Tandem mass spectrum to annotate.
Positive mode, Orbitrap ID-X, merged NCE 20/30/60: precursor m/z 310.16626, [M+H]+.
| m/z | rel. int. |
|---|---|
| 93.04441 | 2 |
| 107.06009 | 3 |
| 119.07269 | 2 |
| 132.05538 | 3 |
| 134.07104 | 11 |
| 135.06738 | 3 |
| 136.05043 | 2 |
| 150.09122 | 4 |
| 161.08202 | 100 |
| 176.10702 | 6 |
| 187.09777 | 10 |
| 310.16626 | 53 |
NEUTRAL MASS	309.1590
PRECURSOR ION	C17H20N5O+
FORMULA	C17H19N5O
SMILES	COc1cccc(N2CCN(c3nccn4nccc34)CC2)c1
